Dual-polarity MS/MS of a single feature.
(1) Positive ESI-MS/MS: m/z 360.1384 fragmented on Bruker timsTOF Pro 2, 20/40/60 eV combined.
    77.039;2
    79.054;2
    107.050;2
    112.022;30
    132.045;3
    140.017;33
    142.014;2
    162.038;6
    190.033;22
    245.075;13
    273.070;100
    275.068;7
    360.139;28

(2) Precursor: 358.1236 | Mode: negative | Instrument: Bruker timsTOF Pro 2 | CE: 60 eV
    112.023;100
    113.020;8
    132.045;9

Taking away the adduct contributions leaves 359.1311 from 360.1384 as [M+H]+; 359.1309 from 358.1236 as [M-H]-.
Elemental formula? C18H21N3O3S
Give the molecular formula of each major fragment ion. from the [M+H]+ precursor, 273.070 C14H13N2O2S+, 245.075 C13H13N2OS+, 140.017 C6H6NOS+, 132.045 C8H6NO+, 112.022 C5H6NS+
What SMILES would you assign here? CCc1ncc(C(=O)Nc2ccc(C)c(C(=O)N3CCOCC3)c2)s1
